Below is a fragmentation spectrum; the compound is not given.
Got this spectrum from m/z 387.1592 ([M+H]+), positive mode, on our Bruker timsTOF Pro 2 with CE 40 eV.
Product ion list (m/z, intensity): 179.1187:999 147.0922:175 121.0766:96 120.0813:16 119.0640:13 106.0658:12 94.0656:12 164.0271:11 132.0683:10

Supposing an [M+H]+ ion, M works out to 387.1592 - 1.0073 = 386.1519 Da.
113 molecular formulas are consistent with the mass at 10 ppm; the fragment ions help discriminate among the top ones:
C13H23ClN10S +0.7 ppm, 100%
C18H22N6O2S -1.5 ppm, 100%
C20H23ClN4O2 +2.5 ppm, 100%
Both C20H23ClN4O2 and C13H23ClN10S account for the product ions equally. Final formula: C20H23ClN4O2 (+2.5 ppm, RDBE 11).
Explained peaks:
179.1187 C10H15N2O+, loss of C10H9ClN2O
147.0922 C9H11N2+, loss of C11H13ClN2O2
121.0766 C7H9N2+, loss of C13H15ClN2O2
Fragments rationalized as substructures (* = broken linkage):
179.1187 *C1CCCc2cn(CCOC)nc21
147.0922 *CCn1cc2c(n1)C(*)CCC2
121.0766 *C1CCCc2cn(*)nc21
Formula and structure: C20H23ClN4O2; COCCn1cc2c(n1)C(NC(=O)Cc1c[nH]c3ccc(Cl)cc13)CCC2
A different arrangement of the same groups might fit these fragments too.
